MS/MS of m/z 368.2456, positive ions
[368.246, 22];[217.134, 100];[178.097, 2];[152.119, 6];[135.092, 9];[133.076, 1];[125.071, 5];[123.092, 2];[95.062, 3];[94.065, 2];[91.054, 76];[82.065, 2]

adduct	[M+H]+
neutral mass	367.2372
formula	C21H29N5O
fragments	217.134 C13H17N2O+; 135.092 C8H11N2+; 91.054 C7H7+
groups	tertiary amine; urea; benzene ring; pyrrolidine; pyrazole
smiles	Cn1cc(C2CCN(C(=O)NCC3CCN(Cc4ccccc4)C3)C2)cn1
instrument	Bruker timsTOF Pro 2
collision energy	stepped 20/40/60 eV
ccs	188.9
